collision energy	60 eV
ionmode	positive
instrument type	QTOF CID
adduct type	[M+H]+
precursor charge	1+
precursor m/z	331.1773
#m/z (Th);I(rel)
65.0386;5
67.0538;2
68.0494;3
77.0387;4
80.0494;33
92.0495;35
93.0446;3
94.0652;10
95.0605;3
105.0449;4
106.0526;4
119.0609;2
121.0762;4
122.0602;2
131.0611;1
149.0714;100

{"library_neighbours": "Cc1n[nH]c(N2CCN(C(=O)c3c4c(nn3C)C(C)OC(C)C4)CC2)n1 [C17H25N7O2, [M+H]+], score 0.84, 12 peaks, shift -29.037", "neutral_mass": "330.1692", "candidate_formulas": "C17H22N4O3 (+2.5 ppm), C14H26ClF3N2O (+4.4 ppm), C14H23F5N2O (-9.2 ppm); 39 CHNOPSFCl formulas within 10 ppm", "formula": "C17H22N4O3", "rdbe": "9", "groups": "amide; methoxy; pyridine; pyrazole", "smiles": "COc1cccnc1CNC(=O)c1c2c(nn1C)C(C)OC(C)C2"}
